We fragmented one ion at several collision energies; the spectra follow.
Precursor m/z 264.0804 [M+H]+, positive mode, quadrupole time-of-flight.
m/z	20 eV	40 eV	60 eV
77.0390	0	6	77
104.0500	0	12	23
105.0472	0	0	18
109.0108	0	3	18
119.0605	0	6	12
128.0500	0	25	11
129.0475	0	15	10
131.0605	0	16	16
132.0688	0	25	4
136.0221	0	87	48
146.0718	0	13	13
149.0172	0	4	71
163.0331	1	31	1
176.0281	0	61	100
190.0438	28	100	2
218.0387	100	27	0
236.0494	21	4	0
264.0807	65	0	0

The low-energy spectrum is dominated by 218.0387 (C10H8N3OS+), the high-energy spectrum by 176.0281 (C8H6N3S+).
{"fragments": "236.0494 C10H10N3O2S+, 218.0387 C10H8N3OS+, 190.0438 C9H8N3S+, 176.0281 C8H6N3S+, 146.0718 C8H8N3+, 77.0390 C6H5+", "formula": "C12H13N3O2S", "smiles": "CCOC(=O)CSc1ncn(-c2ccccc2)n1"}
